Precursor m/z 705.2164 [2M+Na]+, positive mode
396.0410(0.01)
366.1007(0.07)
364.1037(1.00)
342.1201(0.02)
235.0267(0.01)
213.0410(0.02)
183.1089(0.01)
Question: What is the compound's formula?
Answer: C15H20ClN3O4
Question: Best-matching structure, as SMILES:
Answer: CN(CC(=O)N1CCC(C(=O)O)CC1)C(=O)c1cc(Cl)cn1C
Question: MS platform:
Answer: Bruker timsTOF Pro 2
Question: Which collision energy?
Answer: 20/40/60 eV combined
Question: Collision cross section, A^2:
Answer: 242.7
